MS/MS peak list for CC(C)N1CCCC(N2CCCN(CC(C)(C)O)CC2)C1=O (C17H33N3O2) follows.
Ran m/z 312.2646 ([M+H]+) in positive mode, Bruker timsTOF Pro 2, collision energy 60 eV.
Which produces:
70.065	100	C4H8N+
82.065	29	C5H8N+
84.081	32	C5H10N+
98.097	57	C6H12N+
100.112	34	C6H14N+
110.097	35	C7H12N+
111.092	52	C6H11N2+
112.112	93	C7H14N+
CCS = 172.6
